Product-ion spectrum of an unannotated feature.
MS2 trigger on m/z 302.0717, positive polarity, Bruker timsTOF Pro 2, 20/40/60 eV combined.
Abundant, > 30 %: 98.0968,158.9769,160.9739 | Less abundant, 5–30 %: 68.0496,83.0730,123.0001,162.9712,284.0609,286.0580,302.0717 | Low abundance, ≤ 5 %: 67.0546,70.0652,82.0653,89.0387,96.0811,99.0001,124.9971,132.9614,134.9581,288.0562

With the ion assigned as [M+H]+, the free molecule has mass 302.0717 - 1.0073 = 301.0644.
10 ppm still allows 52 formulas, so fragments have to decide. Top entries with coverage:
C8H14F2N3O5P +1.7 ppm, 74%
C14H17Cl2NO2 +2.6 ppm, 79%
C13H17ClNO3P +3.2 ppm, 79%
Equal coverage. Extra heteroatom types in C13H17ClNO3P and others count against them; C14H17Cl2NO2 stands (+2.6 ppm, RDBE 6).
Fragment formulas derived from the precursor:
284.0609 C14H16Cl2NO+, loss of water (H2O)
158.9769 C7H5Cl2+, loss of C7H13NO2
123.0001 C7H4Cl+, loss of C7H14ClNO2
98.0968 C6H12N+, loss of C8H6Cl2O2
89.0387 C7H5+, loss of C7H13Cl2NO2
83.0730 C5H9N+, loss of C9H9Cl2O2
82.0653 C5H8N+, loss of C9H10Cl2O2
68.0496 C4H6N+, loss of C10H12Cl2O2
67.0546 C5H7+, loss of C9H11Cl2NO2
Putative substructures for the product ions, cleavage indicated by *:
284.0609 *C(CN(C)C(=O)Cc1ccc(Cl)c(Cl)c1)C1CC1
158.9769 *Cc1ccc(Cl)c(Cl)c1
98.0968 *C(CN(*)C)C1CC1
67.0546 *CC(*)C1CC1
Identity: N-(2-cyclopropyl-2-hydroxyethyl)-2-(3,4-dichlorophenyl)-N-methylacetamide, C14H17Cl2NO2, structure CN(CC(O)C1CC1)C(=O)Cc1ccc(Cl)c(Cl)c1.
